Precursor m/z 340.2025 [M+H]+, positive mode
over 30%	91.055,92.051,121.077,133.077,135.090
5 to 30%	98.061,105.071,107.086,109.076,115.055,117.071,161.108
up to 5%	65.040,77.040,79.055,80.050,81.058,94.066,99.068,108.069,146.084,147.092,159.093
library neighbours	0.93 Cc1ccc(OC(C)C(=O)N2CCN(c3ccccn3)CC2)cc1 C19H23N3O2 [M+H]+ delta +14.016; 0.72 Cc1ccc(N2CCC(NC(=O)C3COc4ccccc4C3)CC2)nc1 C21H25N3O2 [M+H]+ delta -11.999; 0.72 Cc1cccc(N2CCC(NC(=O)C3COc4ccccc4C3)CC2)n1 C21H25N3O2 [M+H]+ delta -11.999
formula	C20H25N3O2
groups	amide, benzene ring, pyridine, piperazine
smiles	Cc1cccc(OC(C)C(=O)N2CCN(c3cccc(C)n3)CC2)c1
instrument	Bruker timsTOF Pro 2
collision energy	60 eV
ccs	177.1
